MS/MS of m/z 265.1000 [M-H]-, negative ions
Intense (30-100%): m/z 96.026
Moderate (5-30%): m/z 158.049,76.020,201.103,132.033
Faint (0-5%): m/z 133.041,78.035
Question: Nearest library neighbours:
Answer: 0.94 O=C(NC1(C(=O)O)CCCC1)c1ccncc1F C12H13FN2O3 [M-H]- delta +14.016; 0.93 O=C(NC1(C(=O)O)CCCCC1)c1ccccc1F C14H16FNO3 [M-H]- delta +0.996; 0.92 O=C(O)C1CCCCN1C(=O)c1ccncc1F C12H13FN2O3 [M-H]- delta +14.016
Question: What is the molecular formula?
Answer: C13H15FN2O3
Question: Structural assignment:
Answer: O=C(NC1(C(=O)O)CCCCC1)c1ccncc1F
Question: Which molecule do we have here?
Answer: 1-(3-fluoropyridine-4-amido)cyclohexane-1-carboxylic acid
Question: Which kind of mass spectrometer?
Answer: Bruker timsTOF Pro 2
Question: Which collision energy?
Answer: 40 eV
Question: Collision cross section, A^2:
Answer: 160.9
